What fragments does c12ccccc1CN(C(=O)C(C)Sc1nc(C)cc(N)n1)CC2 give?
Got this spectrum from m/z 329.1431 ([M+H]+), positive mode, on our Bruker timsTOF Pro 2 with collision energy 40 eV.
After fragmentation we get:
strong (>30%): 168.060 [C7H10N3S+]
medium (5-30%): 109.077 196.055 [C8H10N3OS+] 132.081 [C9H10N+] 170.055
weak (<5%): 160.113 [C11H14N+] 86.006 [C3H4NS+] 83.060 108.056 [C5H6N3+]
